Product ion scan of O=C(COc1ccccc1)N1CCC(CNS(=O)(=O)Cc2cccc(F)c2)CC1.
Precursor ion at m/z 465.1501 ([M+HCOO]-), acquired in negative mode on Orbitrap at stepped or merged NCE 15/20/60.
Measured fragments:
+ (≤ 5 %) | 188.0177
++ (5–30 %) | 111.0921 [C6H11N2-]	91.9805 [CH2NO2S-]	93.0339 [C6H5O-]	285.1069
+++ (> 30 %) | 419.1446 [C21H24FN2O4S-]	175.0537	64.9696 [HO2S-]	63.9618 [O2S-]
